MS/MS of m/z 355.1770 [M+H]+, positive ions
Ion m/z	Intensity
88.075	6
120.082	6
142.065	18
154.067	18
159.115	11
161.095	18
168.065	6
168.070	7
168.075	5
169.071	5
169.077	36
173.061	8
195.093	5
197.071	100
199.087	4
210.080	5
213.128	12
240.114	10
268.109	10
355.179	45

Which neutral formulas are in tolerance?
C19H22N4O3 (+1.5 ppm), C11H23F5N4O3 (+2.0 ppm), C14H28F2N4S2 (-7.4 ppm); 54 CHNOPSFCl formulas within 10 ppm
MolecularFormula:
C19H22N4O3
Top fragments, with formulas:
268.109 C15H14N3O2+, 240.114 C14H14N3O+, 197.071 C12H9N2O+, 169.077 C11H9N2+, 168.070 C11H8N2+, 159.115 C7H15N2O2+, 154.067 C11H8N+, 88.075 C4H10NO+
double_bond_equivalents:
11
Enter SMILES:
CN(CC(=O)N1CCOCC1)C(=O)c1ccnc(-c2ccccc2)c1N
MS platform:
Bruker timsTOF Pro 2
Energy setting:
40 eV
CCS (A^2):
189.1
